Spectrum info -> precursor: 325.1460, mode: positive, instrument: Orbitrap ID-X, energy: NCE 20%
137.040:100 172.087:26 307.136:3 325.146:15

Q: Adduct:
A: [M+H]+
Q: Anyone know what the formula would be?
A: C18H17FN4O
Q: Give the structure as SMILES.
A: c1cccc(-n2ncc(CCNC(=O)c3cccc(C)c3F)n2)c1
